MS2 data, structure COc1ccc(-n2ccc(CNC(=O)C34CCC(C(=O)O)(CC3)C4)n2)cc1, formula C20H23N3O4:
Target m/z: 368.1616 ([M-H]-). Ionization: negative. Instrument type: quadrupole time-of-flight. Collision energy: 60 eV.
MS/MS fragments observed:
107.0384 33 C6H5NO-
118.0303 4
131.0377 20
157.0400 6 C9H5N2O-
158.0488 100 C9H6N2O-
160.0640 2 C9H8N2O-
186.0656 9 C10H8N3O-
CCS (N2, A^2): 194.1
